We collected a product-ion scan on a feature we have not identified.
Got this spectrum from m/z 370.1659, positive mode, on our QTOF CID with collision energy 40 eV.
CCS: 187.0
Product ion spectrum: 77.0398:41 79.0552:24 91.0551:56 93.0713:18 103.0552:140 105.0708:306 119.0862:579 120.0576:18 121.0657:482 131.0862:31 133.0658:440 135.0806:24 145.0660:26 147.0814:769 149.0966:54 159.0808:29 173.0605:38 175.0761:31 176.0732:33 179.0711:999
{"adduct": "[M+H]+", "neutral_mass": "369.1576", "precursor_ion": "C21H24NO5+", "fragments": "179.0711 C10H11O3+; 147.0814 C10H11O+; 133.0658 C9H9O+; 121.0657 C8H9O+; 119.0862 C9H11+", "diagnostic_ions": "91.0551 = benzyl/tropylium, 77.0398 = phenyl", "formula": "C21H23NO5", "rdbe": "11", "groups": "carboxylic acid, amide, benzene ring", "smiles": "O1c2cc(C)c(C)cc2CC1C(=O)NCCc1ccc(OCC(=O)O)cc1"}
